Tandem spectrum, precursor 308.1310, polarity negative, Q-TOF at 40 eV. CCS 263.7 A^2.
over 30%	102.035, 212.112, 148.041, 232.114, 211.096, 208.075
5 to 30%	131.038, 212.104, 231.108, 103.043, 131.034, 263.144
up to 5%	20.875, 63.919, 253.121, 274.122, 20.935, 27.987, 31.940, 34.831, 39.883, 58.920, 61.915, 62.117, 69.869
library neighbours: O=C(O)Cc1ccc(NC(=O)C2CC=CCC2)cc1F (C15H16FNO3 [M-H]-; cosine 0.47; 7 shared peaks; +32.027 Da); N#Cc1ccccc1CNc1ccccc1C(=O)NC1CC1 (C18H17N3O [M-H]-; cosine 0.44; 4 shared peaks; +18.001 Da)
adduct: [M-H]-
neutral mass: 309.1376
candidate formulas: C16H20FNO4 (+2.1 ppm), C13H25Cl2N3O (+2.6 ppm), C12H19N7OS (+3.5 ppm); 30 CHNOPSFCl formulas within 10 ppm
formula: C16H20FNO4
fragments: 232.114 C14H15FNO-, 131.038 C8H5NO-, 102.035 C7H4N-
groups: carboxylic acid; amide; methoxy; benzene ring; aryl fluoride
name: 2-[2-fluoro-4-(1-methoxycyclohexaneamido)phenyl]acetic acid
smiles: C(=O)(O)Cc1ccc(NC(=O)C2(OC)CCCCC2)cc1F
